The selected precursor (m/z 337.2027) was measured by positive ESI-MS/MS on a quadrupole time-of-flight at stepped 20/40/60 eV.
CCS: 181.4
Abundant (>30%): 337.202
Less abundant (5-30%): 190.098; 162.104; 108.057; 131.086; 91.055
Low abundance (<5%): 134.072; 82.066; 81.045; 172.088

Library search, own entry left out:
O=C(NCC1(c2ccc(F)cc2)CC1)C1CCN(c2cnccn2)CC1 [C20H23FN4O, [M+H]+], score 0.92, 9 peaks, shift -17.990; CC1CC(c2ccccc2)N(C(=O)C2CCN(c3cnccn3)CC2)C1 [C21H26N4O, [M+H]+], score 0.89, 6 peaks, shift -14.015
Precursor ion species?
[M+H]+
Best-fit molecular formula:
C20H24N4O
Fragmentation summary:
190.098 C10H12N3O+, 162.104 C9H12N3+, 131.086 C10H11+, 108.057 C5H6N3+, 91.055 C7H7+
Structurally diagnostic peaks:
91.055 = benzyl/tropylium
Groups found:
amide, benzene ring, piperidine
Compound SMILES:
O=C(NC1CCc2ccccc2C1)C1CCN(c2cnccn2)CC1
